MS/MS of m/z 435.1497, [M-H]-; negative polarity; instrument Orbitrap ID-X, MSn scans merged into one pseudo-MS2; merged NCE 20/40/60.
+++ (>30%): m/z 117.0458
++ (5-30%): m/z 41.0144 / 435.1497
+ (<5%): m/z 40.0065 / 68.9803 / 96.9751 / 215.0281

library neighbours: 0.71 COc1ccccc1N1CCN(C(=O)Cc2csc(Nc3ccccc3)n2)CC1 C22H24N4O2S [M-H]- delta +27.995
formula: C23H24N4O3S
fragments: 68.9803 C3HS-
smiles: O=C(Cc1csc(Nc2ccccc2)n1)N1CCN(Cc2ccc3c(c2)OCO3)CC1
